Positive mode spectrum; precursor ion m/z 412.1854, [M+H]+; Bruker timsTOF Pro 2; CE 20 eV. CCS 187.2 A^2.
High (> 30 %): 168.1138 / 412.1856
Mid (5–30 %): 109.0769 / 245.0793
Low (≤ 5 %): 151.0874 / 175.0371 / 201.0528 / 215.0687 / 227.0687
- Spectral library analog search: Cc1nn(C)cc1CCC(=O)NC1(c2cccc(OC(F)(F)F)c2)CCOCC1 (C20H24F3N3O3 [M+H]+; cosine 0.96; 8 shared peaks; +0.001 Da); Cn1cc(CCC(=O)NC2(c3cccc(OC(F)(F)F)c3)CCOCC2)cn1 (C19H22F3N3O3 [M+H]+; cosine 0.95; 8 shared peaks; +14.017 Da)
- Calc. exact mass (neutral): 411.1770
- Formula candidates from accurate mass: C20H24F3N3O3 (+2.8 ppm), C14H30ClN7O3S (-9.3 ppm), C16H29NO11 (+9.9 ppm); 114 CHNOPSFCl formulas within 10 ppm
- Candidate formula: C20H24F3N3O3
- formula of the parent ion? C20H25F3N3O3+
- Fragment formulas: 245.0793 C12H12F3O2+, 227.0687 C12H10F3O+, 215.0687 C11H10F3O+
- Structure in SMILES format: Cc1c(CCC(=O)NC2(c3cccc(OC(F)(F)F)c3)CCOCC2)cnn1C
